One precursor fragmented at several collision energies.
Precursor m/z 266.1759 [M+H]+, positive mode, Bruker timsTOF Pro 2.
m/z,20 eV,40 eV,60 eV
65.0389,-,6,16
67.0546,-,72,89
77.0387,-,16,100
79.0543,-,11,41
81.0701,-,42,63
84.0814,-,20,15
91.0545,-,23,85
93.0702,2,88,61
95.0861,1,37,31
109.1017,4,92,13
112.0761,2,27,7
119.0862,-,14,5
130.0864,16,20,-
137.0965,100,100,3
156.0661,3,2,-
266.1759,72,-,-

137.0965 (C9H13O+) is most intense at low collision energy but is overtaken by 77.0387 (C6H5+) at high collision energy.
- Major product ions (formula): 137.0965 C9H13O+, 130.0864 C6H12NO2+, 119.0862 C9H11+, 112.0761 C6H10NO+, 109.1017 C8H13+, 95.0861 C7H11+, 93.0702 C7H9+, 91.0545 C7H7+
- MolecularFormula: C15H23NO3
- Translate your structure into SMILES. CC1CCC(=CC(=O)N2CCC(C(=O)O)CC2)CC1
